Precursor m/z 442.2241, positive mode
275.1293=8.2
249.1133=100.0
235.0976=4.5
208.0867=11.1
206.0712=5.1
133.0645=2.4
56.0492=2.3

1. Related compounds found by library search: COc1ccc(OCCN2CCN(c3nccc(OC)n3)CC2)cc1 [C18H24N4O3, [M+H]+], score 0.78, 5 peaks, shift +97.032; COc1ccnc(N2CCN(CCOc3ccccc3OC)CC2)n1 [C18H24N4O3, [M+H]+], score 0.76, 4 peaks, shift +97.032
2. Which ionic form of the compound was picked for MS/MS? [M+H]+
3. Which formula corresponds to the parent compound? C26H27N5O2
4. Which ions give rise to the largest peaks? 275.1293 C17H15N4+, 249.1133 C15H13N4+, 235.0976 C14H11N4+, 208.0867 C13H10N3+, 206.0712 C13H8N3+
5. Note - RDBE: 16
6. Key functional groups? alcohol; tertiary amine; benzene ring; pyridine; piperazine; pyrimidine
7. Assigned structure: OC(COc1ccccc1)CN1CCN(c2nc(-c3cccnc3)nc3ccccc23)CC1
8. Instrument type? Orbitrap ID-X
9. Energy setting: NCE 45%
